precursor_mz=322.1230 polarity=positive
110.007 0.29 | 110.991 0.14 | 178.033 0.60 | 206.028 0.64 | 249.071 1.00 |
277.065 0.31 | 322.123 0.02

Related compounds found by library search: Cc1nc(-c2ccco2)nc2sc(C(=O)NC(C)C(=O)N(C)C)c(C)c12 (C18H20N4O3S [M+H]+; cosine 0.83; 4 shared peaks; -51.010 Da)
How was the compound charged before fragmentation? [M+H]+
Candidate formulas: C10H22F3N3OS2 (+0.3 ppm), C15H19N3O3S (+3.1 ppm), C14H21ClFNO4 (+4.4 ppm), C11H19N3O8 (-4.6 ppm), C16H20NO4P (+8.5 ppm); 52 CHNOPSFCl formulas within 10 ppm
Composition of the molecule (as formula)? C15H19N3O3S
Determine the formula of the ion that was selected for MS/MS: C15H20N3O3S+
Annotate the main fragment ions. 277.065 C13H13N2O3S+, 249.071 C12H13N2O2S+, 206.028 C10H8NO2S+, 178.033 C9H8NOS+
Q: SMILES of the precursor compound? Cc1oc(-c2ccsc2)nc1CC(=O)NC(C)C(=O)N(C)C
Which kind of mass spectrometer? Bruker timsTOF Pro 2
CE: 20/40/60 eV combined
Collision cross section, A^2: 172.4
